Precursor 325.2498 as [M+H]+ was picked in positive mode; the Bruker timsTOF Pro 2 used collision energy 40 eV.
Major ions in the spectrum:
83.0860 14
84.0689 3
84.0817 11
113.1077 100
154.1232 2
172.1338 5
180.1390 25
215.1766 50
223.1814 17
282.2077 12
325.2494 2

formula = C18H32N2O3
smiles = O=C(CC1CCCC1)N1CCN(CCOCC2CCCO2)CC1
